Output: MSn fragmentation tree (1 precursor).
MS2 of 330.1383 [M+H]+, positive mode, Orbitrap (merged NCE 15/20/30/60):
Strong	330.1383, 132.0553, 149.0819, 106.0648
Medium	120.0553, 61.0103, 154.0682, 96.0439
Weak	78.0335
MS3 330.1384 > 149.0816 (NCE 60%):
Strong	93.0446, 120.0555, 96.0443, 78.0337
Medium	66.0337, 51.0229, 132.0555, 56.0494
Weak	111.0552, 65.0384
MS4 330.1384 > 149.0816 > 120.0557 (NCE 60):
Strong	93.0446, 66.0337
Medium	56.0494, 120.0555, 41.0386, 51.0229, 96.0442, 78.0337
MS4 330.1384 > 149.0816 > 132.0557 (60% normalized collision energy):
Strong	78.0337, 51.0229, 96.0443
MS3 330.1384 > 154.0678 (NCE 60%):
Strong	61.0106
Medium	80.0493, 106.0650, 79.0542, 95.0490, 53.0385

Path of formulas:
C16H20N5OS+ -(C9H11NOS)-> C7H9N4+ -(CH3N)-> C6H6N3+
C16H20N5OS+ -(C9H11NOS)-> C7H9N4+ -(H3N)-> C7H6N3+
C16H20N5OS+ -(C8H8N4O)-> C8H12NS+
Formula: C16H19N5OS
Smiles: CSCCC(C(=O)NCc1nnc2ccccn12)n1cccc1
